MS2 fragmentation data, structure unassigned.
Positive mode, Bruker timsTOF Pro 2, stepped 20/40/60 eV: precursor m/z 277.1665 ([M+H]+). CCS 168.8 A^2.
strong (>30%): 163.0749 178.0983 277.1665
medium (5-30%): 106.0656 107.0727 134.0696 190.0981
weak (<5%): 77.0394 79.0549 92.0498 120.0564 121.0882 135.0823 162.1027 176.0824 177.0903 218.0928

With [M+H]+ as the ion type, we get M = 277.1665 - 1.0073 = 276.1592.
Filtering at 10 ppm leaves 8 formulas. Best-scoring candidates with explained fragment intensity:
C14H20N4O2 +2.2 ppm, 97%
C12H25N2O3P -3.8 ppm, 67%
C9H21ClN8 +5.3 ppm, 88%
The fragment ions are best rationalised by C14H20N4O2 (delta +2.2 ppm, RDBE 7).
Fragment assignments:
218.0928 C11H12N3O2+, loss of C3H9N
190.0981 C10H12N3O+, loss of C4H9NO
178.0983 C9H12N3O+, loss of C5H9NO
134.0696 C7H8N3+, loss of C7H13NO2
For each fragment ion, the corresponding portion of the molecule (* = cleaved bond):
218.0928 *C(=O)COc1nn(C)c2nc(C)cc(C)c12
190.0981 *COc1nn(C)c2nc(C)cc(C)c12
178.0983 *Oc1nn(C)c2nc(C)cc(C)c12
Formula C14H20N4O2 - structure Cc1cc(C)c2c(OCC(=O)NC(C)C)nn(C)c2n1.
